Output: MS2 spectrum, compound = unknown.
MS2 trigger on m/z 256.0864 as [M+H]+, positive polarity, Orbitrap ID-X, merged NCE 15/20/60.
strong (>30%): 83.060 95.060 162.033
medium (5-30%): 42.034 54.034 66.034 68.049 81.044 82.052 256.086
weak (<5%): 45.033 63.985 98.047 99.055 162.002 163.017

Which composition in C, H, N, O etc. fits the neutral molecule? C9H13N5O2S
Output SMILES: Cc1[nH]ncc1CNS(=O)(=O)c1cn(C)cn1
